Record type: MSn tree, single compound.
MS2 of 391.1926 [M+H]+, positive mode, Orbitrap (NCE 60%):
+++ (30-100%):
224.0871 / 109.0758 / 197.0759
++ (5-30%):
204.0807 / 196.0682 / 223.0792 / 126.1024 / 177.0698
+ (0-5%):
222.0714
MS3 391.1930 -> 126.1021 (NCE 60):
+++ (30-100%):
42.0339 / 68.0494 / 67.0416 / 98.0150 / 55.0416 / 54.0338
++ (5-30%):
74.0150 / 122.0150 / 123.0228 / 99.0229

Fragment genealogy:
C23H24FN4O+ -(C17H12FNO)-> C6H12N3+
1. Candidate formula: C23H23FN4O
2. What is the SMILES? Cn1cc(CCNC(=O)CCc2c(-c3ccccc3)[nH]c3ccc(F)cc23)cn1
